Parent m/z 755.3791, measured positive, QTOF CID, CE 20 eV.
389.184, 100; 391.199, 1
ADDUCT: [2M+Na]+
FORMULA: C22H26N2O3
PRECURSOR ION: C44H52N4NaO6+
FRAGMENTS: 389.184 C22H26N2NaO3+
RDBE: 11
